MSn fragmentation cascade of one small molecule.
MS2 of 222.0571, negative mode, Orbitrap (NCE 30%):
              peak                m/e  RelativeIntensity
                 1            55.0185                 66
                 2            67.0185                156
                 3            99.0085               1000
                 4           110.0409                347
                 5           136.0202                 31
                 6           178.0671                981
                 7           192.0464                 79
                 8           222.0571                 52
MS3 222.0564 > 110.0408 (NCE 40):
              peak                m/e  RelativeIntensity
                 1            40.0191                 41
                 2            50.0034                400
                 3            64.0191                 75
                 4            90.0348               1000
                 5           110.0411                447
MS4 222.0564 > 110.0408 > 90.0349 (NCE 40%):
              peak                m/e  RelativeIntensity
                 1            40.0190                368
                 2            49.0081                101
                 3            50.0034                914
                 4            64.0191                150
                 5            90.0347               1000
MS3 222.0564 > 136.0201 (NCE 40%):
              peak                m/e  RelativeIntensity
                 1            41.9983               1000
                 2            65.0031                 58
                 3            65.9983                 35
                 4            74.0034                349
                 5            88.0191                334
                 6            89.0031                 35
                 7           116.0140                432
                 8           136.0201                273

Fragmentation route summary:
C11H9FNO3- -(C5H4O3)-> C6H5FN- -(FH)-> C6H4N-
C11H9FNO3- -(C4H6O2)-> C7H3FNO-
Which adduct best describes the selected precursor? [M-H]-
State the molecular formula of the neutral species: C11H10FNO3
Best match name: 1-(3-fluorophenyl)-5-oxopyrrolidine-3-carboxylic acid
Structure, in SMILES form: O=C(O)C1CC(=O)N(c2cccc(F)c2)C1
